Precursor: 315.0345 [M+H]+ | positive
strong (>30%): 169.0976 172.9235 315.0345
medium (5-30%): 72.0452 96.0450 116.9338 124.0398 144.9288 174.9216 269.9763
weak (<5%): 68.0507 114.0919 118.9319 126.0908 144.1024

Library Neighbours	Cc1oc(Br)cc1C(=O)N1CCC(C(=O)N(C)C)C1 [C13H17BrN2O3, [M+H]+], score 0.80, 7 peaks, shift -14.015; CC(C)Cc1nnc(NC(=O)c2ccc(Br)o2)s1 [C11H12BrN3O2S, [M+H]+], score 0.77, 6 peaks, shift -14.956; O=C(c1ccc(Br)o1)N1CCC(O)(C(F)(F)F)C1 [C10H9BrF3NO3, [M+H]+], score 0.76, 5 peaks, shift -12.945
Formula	C12H15BrN2O3
Precursor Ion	C12H16BrN2O3+
Groups	amide, pyrrolidine, furan, aryl bromide
Smiles	C1CC(C(=O)N(C)C)CN1C(=O)c1cc(Br)co1
Instrument	Bruker timsTOF Pro 2
Collision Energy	stepped 20/40/60 eV
